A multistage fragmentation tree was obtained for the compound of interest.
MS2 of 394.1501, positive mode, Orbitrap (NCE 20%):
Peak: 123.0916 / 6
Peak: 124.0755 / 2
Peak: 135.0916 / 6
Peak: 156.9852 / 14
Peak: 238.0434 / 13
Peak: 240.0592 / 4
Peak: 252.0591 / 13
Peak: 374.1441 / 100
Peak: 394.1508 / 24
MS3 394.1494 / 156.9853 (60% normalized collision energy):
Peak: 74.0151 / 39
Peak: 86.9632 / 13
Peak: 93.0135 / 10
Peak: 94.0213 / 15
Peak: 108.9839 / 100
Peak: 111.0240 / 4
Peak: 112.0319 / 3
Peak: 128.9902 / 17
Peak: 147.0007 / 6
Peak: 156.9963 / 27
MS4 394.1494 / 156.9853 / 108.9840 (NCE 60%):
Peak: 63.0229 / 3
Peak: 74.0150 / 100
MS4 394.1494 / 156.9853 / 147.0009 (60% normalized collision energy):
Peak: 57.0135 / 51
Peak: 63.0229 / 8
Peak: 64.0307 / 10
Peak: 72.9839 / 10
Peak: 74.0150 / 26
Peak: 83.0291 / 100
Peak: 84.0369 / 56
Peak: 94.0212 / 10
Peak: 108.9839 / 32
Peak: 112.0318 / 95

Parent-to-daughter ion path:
C20H23ClF2N3O+, minus C13H20FN3 gives C7H3ClFO+, minus CHFO gives C6H2Cl+
Selected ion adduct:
[M+H]+
Give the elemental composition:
C20H22ClF2N3O
Annotated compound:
Befiradol
Assigned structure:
Cc1ccc(CNCC2(F)CCN(C(=O)c3ccc(F)c(Cl)c3)CC2)nc1
